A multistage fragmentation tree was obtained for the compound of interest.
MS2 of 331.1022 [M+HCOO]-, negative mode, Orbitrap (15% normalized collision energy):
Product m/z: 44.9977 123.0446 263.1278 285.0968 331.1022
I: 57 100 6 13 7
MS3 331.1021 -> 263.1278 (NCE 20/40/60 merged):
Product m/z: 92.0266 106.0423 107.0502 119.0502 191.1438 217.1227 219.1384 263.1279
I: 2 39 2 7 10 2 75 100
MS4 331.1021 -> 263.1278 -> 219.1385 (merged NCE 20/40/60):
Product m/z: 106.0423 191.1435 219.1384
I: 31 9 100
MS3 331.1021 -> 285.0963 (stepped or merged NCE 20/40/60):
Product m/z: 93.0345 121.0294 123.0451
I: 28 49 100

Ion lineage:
C14H19O9- -(CH2O2)-> C13H17O7-
So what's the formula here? C13H18O7
Is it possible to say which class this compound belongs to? Organooxygen compounds / Carbohydrates and carbohydrate conjugates
Which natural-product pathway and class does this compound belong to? Shikimates and Phenylpropanoids / Phenolic acids (C6-C1)
Structure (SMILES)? OCc1ccccc1OC1OC(CO)C(O)C(O)C1O
What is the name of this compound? salicin
Which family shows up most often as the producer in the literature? Salicaceae
